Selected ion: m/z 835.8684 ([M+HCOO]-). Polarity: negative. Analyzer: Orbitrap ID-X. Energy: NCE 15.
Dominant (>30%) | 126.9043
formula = C18H24I3N3O8
precursor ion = C19H25I3N3O10-
class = Benzenoids > Benzene and substituted derivatives > Benzoic acids and derivatives
name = iopromide
smiles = COCC(=O)Nc1c(I)c(C(=O)NCC(O)CO)c(I)c(C(=O)N(C)CC(O)CO)c1I
